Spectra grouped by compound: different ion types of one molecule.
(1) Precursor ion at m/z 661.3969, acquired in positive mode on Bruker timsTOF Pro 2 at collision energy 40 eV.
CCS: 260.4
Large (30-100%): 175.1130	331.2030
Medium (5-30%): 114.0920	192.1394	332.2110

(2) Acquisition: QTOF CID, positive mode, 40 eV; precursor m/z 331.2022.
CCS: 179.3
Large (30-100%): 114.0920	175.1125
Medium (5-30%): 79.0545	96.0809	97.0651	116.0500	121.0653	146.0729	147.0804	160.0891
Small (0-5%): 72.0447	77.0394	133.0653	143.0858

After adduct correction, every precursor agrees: 330.1948 from 661.3969 as [2M+H]+; 330.1949 from 331.2022 as [M+H]+.
{"formula": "C19H26N2O3", "fragments": "from the [M+H]+ precursor, 175.1125 C12H15O+, 160.0891 C11H12O+, 114.0920 C6H12NO+, 97.0651 C6H9O+, 79.0545 C6H7+", "smiles": "COc1ccc2c(c1)CCCC2CNC(=O)NC1CC2CCC1O2"}
